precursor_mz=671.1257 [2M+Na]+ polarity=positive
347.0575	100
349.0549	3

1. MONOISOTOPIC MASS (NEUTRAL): 324.0677
2. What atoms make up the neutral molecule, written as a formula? C15H14ClFN2O3
3. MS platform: Bruker timsTOF Pro 2
4. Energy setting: 40 eV
5. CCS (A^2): 238.2
